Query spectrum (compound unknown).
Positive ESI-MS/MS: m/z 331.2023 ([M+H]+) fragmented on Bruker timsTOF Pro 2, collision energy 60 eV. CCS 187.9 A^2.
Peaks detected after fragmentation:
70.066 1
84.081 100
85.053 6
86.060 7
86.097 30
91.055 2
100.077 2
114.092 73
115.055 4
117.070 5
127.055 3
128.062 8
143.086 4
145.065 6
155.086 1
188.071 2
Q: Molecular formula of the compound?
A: C19H26N2O3
Q: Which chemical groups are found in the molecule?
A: amide, tertiary amine, benzene ring, piperidine, morpholine
Q: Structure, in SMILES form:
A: CCN1CCOC(C(=O)N2CCC3(CC2)OCc2ccccc23)C1
